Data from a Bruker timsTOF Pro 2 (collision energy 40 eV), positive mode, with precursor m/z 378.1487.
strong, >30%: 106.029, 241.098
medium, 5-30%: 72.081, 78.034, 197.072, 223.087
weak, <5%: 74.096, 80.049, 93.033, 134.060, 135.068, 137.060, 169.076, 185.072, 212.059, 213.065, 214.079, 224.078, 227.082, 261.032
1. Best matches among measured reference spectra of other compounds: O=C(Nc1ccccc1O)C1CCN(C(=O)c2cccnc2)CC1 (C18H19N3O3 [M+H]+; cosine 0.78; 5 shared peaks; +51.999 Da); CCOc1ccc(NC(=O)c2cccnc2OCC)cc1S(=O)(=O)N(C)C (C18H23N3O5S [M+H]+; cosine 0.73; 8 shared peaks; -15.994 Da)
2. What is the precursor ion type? [M+H]+
3. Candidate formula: C18H23N3O4S
4. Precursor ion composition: C18H24N3O4S+
5. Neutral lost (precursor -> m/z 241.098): C4H11NO2S
6. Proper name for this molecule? N-[3-(diethylsulfamoyl)-4-ethoxyphenyl]pyridine-3-carboxamide
7. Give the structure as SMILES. CCOc1ccc(NC(=O)c2cccnc2)cc1S(=O)(=O)N(CC)CC
